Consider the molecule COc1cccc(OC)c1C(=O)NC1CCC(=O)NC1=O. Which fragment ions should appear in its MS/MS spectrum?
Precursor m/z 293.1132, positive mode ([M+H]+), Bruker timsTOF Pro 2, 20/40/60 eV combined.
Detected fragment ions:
77.040 4, 107.013 20, 122.036 15, 150.032 20, 165.055 100
Ion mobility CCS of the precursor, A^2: 163.3
